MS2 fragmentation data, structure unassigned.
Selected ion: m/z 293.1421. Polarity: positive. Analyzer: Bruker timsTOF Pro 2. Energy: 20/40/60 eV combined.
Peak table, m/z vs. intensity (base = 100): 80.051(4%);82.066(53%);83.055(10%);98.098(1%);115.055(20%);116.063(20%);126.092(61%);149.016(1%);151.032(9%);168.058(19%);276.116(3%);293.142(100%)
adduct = [M+H]+
formula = C16H21ClN2O
groups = amide, secondary amine, benzene ring, piperidine, aryl chloride
smiles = O=C(CC1CCNCC1)NC1(c2ccc(Cl)cc2)CC1
